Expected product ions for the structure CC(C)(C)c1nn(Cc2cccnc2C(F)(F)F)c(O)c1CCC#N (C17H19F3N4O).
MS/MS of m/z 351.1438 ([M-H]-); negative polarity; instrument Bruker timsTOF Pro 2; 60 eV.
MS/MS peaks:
(121.066 12); (136.064 22) (C7H8N2O-); (151.088 100) (C8H11N2O-); (152.085 3).
Collision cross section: 199.7
